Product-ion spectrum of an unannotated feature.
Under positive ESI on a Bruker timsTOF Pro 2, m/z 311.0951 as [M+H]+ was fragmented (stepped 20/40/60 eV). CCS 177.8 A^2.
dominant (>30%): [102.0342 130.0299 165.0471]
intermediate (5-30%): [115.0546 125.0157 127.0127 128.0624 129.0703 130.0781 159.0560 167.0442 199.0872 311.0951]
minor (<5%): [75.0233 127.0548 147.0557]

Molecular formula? C18H15ClN2O
Please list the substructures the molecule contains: amide, nitrile, benzene ring, pyrrolidine, aryl chloride
Assigned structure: c1(Cl)ccc(C2CCCN2C(=O)c2cccc(C#N)c2)cc1
